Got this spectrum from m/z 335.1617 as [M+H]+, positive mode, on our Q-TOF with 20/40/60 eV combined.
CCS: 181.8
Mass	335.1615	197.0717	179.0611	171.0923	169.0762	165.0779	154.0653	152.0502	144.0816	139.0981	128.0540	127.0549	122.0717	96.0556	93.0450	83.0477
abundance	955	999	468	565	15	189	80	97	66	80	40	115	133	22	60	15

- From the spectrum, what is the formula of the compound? C18H18N6O
- Predicted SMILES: O=C(Nc1cccnc1-c1ccccc1)NC1CCc2ncnn2C1
